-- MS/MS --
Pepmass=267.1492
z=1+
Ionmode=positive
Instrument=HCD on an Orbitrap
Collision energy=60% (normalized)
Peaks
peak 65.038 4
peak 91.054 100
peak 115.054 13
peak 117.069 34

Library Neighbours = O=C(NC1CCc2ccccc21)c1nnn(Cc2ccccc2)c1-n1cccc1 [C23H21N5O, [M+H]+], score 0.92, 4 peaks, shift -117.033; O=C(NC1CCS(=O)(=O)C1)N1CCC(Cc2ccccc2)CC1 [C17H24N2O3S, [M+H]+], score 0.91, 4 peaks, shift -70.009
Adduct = [M+H]+
Formula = C17H18N2O
Fragments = 117.069 C9H9+, 115.054 C9H7+, 91.054 C7H7+
Smiles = O=C(NCc1ccccc1)NC1Cc2ccccc2C1
